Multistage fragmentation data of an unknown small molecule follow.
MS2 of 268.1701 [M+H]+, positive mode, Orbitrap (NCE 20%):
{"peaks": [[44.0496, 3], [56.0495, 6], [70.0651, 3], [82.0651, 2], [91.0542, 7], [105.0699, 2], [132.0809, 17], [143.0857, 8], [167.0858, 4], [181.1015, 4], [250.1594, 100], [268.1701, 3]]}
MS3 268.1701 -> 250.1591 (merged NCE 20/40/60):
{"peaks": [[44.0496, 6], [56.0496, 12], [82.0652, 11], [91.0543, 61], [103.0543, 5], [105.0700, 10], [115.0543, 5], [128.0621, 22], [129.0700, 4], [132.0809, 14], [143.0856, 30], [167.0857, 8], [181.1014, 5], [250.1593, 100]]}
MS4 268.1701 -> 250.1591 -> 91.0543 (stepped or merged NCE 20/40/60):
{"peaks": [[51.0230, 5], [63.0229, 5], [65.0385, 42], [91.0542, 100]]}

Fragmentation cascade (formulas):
C18H22NO+ -(H2O)-> C18H20N+ -(C11H13N)-> C7H7+
Question: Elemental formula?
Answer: C18H21NO
Question: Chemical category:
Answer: Benzenoids > Benzene and substituted derivatives > Diphenylmethanes
Question: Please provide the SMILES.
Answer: c1(C(O)(c2ccccc2)C2CCNCC2)ccccc1
Question: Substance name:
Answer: Azacyclonol
